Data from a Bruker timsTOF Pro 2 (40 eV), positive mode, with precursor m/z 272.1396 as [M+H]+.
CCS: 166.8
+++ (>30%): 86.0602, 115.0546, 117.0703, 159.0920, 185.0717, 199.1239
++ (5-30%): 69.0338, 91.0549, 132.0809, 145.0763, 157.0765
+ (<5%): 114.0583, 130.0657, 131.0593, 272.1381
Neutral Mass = 271.1321
Precursor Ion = C15H18N3O2+
Fragments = 199.1239 C13H15N2+; 185.0717 C11H9N2O+; 117.0703 C9H9+
Diagnostic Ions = 91.0549 = benzyl/tropylium
Formula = C15H17N3O2
Rdbe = 9
Groups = amide, benzene ring
Smiles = c1(-c2noc(C(C)(C)C(N)=O)n2)ccc2c(c1)CCC2
Name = 2-[3-(2,3-dihydro-1H-inden-5-yl)-1,2,4-oxadiazol-5-yl]-2-methylpropanamide
